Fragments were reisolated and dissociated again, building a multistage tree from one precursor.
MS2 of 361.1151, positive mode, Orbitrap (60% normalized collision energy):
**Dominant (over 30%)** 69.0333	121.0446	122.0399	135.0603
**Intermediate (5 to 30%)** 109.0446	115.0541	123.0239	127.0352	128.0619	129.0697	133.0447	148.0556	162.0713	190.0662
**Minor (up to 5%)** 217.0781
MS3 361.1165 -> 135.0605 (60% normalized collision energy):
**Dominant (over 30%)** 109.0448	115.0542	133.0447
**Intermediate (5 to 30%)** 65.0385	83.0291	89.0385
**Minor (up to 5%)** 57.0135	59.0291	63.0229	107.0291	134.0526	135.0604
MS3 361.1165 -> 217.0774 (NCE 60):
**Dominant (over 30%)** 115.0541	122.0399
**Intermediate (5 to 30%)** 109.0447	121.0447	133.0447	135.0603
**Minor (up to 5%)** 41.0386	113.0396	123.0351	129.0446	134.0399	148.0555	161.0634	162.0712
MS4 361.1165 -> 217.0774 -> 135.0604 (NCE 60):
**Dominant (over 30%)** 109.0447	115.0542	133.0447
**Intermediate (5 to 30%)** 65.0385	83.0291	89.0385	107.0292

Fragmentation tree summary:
C19H16F3N2O2+ -(C7H6F2O)-> C12H10FN2O+
1. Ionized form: [M+H]+
2. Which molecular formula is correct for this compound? C19H15F3N2O2
3. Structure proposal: C(CNC(=O)C(F)(F)c1ccccc1)c1coc(-c2ccc(F)cc2)n1
